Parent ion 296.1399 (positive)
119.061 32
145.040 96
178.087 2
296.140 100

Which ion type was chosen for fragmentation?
[M+H]+
Formulas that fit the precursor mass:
C11H23Cl2N5 (-1.4 ppm), C17H17N3O2 (+1.9 ppm), C12H17F4N3O (+6.3 ppm); 23 CHNOPSFCl formulas within 10 ppm
Which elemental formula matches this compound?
C17H17N3O2
Q: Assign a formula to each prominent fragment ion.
145.040 C8H5N2O+; 119.061 C7H7N2+
Note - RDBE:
11
Enter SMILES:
COc1c(C)ccc(NC(=O)c2cnn3ccccc23)c1C
Which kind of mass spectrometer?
Bruker timsTOF Pro 2
Energy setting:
20 eV
CCS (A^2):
171.0
